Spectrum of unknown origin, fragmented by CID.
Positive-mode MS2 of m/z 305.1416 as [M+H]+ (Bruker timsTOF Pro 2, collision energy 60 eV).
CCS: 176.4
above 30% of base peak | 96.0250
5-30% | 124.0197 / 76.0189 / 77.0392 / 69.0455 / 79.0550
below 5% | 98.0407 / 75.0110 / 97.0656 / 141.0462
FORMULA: C15H17FN4O2
SMILES: O=C(NC1CC(Cn2ccnc2)CC1O)c1cncc(F)c1
